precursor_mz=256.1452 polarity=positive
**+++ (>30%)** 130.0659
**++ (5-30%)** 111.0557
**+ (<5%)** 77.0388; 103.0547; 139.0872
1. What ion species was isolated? [M+H]+
2. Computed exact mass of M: 255.1372
3. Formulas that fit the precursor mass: C15H17N3O (+3.0 ppm), C14H22ClNO (-4.2 ppm), C7H21N5O3S (+5.5 ppm), C10H23FNO3P (-8.0 ppm), C8H14FN9 (+9.0 ppm); 11 CHNOPSFCl formulas within 10 ppm
4. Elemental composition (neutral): C15H17N3O
5. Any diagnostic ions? 77.0388 = phenyl
6. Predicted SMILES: CN(CCC#N)C(=O)CCn1ccc2ccccc21
7. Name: N-(2-cyanoethyl)-3-(1H-indol-1-yl)-N-methylpropanamide
8. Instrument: Bruker timsTOF Pro 2
9. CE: 40 eV
10. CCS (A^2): 152.6
